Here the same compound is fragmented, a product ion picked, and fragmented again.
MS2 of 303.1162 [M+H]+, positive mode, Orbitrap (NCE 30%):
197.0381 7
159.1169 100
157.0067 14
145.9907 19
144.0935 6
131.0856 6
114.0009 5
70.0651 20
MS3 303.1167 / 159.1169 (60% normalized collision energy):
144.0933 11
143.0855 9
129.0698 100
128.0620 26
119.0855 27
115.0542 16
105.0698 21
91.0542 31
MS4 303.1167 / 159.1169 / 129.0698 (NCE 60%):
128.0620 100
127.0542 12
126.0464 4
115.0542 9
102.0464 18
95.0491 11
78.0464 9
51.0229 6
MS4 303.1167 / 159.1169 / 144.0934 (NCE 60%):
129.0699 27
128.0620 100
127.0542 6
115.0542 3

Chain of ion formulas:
C16H19N2O2S+, minus C4H4N2O2S gives C12H15+, minus C2H6 gives C10H9+
C16H19N2O2S+, minus C4H4N2O2S gives C12H15+, minus CH3 gives C11H12+
{"formula": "C16H18N2O2S", "smiles": "Cc1cccc(C2CCCN2C(=O)c2csc(=O)[nH]2)c1C"}
